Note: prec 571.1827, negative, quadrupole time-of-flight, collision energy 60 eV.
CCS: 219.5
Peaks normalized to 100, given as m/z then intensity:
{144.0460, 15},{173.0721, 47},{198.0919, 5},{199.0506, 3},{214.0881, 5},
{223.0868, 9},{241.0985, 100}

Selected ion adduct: [2M-H]-
Identify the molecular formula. C15H14N2O4
Parent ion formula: C30H27N4O8-
Assign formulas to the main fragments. 241.0985 C14H13N2O2-; 223.0868 C14H11N2O-; 173.0721 C10H9N2O-; 144.0460 C9H6NO-
Name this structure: 1-{[(2-oxo-1,2-dihydroquinolin-4-yl)methyl]carbamoyl}cyclopropane-1-carboxylic acid
SMILES: O=C(O)C1(C(=O)NCc2cc(=O)[nH]c3ccccc23)CC1
